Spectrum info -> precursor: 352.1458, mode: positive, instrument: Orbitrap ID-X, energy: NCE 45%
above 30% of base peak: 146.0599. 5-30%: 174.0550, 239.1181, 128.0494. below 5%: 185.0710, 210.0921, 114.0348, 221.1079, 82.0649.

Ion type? [M+H]+
Computed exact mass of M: 351.1383
Main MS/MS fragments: 239.1181 C15H15N2O+; 146.0599 C9H8NO+; 128.0494 C9H6N+
What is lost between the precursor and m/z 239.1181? C5H4FNO
Molecular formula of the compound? C20H18FN3O2
How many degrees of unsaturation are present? 13
Best-matching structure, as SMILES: O=C(c1ccc2ccccc2n1)N1CCC(COc2ccc(F)cn2)C1
Name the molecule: 2-(3-{[(5-fluoropyridin-2-yl)oxy]methyl}pyrrolidine-1-carbonyl)quinoline
